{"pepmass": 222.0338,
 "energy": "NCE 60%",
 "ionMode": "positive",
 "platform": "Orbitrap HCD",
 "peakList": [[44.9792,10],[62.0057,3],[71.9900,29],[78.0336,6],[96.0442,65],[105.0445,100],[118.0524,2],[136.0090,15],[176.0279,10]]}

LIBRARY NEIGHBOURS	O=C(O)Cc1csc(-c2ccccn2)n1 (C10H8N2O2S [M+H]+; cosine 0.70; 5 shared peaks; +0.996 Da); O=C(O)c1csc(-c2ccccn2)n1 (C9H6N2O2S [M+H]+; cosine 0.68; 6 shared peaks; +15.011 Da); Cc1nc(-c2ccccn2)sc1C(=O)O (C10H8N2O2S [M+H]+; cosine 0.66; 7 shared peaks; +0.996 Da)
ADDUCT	[M+H]+
CANDIDATE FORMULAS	C9H4F5N (+0.6 ppm), C4H10F3N3S2 (-1.4 ppm), C9H7N3O2S (+2.8 ppm), C8H9ClFNO3 (+4.6 ppm), C7H12NO3PS (-4.6 ppm); 8 CHNOPSFCl formulas within 5 ppm
FORMULA	C9H7N3O2S
FRAGMENTS	176.0279 C8H6N3S+; 78.0336 C5H4N+
SMILES	O=C(O)c1csc(Nc2ccccn2)n1
